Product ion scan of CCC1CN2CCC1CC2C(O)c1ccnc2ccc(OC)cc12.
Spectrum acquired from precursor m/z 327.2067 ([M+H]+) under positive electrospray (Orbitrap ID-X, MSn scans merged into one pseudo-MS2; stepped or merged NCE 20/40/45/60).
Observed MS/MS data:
169.052;1.00(C11H7NO+) 141.057;0.80(C10H7N+) 327.207;0.68(C20H27N2O2+) 184.076;0.57(C12H10NO+) 117.057;0.42(C8H7N+)
172.076;0.41(C11H10NO+) 154.065;0.32(C11H8N+) 115.054;0.29 160.075;0.26(C10H10NO+) 89.038;0.22(C7H5+)
186.091;0.21(C12H12NO+) 143.073;0.20(C10H9N+)
